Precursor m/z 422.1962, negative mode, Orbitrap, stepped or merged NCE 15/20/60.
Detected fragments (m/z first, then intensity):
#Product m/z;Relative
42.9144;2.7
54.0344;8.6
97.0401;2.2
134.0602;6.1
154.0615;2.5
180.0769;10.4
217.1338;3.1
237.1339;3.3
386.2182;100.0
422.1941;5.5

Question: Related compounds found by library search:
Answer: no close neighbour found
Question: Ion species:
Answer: [M+Cl]-
Question: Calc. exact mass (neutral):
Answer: 387.2270
Question: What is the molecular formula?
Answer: C20H29N5O3
Question: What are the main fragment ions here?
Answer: 386.2182 C20H28N5O3-, 217.1338 C13H17N2O-, 54.0344 C3H4N-
Question: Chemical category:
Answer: Piperazines
Question: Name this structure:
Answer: urapidil
Question: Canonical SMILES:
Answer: COc1ccccc1N1CCN(CCCNc2cc(=O)n(C)c(=O)n2C)CC1
